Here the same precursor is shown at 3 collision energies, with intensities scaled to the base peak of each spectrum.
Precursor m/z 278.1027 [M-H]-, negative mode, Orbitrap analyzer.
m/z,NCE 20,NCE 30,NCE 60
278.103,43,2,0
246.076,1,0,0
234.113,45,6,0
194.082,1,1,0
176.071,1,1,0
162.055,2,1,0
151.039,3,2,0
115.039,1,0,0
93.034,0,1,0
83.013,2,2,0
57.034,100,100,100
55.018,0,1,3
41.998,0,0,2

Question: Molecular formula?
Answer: C14H17NO5
Question: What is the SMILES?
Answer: COc1ccccc1C(=O)N1CCOCC1CC(=O)O
